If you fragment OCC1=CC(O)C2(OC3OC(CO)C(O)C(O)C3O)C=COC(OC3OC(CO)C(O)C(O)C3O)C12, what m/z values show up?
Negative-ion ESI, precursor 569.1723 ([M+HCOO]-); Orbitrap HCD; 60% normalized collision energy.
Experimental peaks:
{59.0134, 100} "C2H3O2-";{71.0134, 44} "C3H3O2-";{85.0291, 10} "C4H5O2-";{89.0239, 37} "C3H5O3-";{101.0240, 14} "C4H5O3-";{113.0240, 11} "C5H5O3-";{119.0345, 6} "C4H7O4-";{151.0396, 5} "C8H7O3-".
